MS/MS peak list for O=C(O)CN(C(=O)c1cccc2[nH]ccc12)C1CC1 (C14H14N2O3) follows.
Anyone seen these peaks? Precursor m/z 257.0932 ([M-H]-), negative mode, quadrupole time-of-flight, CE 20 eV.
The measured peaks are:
30-100%: 213.1038 [C13H13N2O-] 257.0940 [C14H13N2O3-]
5-30%: 114.0553 [C5H8NO2-] 116.0505 [C8H6N-] 144.0451 [C9H6NO-] 158.0607 [C10H8NO-] 160.0401
0-5%: 96.0448 [C5H6NO-] 115.0422 128.0499 [C9H6N-] 156.0820 171.0564 [C10H7N2O-] 173.0714 [C10H9N2O-] 185.1077 [C12H13N2-] 186.0929 195.0931 [C13H11N2-]
CCS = 154.1
